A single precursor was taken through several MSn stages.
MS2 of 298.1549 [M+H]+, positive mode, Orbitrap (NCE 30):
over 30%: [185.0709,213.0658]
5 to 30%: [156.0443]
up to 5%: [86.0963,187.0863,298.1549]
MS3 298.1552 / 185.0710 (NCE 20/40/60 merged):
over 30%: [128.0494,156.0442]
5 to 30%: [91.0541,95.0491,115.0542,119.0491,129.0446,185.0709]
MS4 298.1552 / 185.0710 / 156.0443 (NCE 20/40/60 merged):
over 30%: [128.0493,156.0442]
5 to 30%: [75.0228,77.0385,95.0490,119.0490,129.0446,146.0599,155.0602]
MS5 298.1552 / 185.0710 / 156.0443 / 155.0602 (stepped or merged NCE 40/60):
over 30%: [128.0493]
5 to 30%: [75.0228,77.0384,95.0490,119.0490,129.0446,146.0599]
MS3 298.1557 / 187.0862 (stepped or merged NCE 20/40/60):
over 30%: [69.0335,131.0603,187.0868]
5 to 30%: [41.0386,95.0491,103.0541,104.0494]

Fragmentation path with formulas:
C17H20N3O2+, minus C6H11NO gives C11H9N2O+, minus CH3N gives C10H6NO+
C17H20N3O2+, minus C6H9NO gives C11H11N2O+
Q: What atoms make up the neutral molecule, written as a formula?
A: C17H19N3O2
Q: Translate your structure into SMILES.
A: CN(CC1CC1)C(=O)Cn1ccc(-c2ccccc2)nc1=O
